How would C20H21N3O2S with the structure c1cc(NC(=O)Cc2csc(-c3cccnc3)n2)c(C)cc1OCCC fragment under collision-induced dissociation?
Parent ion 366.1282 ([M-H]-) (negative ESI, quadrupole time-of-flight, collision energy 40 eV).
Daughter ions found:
70.9961 41
120.0461 6
121.0506 7
148.0397 100
201.0140 6
201.0223 5
